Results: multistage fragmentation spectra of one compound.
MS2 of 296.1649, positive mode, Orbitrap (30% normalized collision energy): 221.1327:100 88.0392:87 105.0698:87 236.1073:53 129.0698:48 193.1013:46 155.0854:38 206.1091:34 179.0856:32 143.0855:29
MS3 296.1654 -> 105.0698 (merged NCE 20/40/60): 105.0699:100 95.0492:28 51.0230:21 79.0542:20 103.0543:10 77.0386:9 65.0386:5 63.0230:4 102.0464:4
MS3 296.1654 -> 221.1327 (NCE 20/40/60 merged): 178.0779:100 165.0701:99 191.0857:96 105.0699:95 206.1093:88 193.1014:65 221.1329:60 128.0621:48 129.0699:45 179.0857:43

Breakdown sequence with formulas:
C19H22NO2+ -(C11H13NO2)-> C8H9+
C19H22NO2+ -(C2H5NO2)-> C17H17+
Q: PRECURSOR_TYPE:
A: [M+H-H2O]+
Q: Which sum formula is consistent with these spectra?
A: C19H23NO3
Q: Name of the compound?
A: Mavoglurant
Q: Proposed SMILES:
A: c1ccc(C#CC2(O)CCCC3C2CCN3C(=O)OC)cc1C
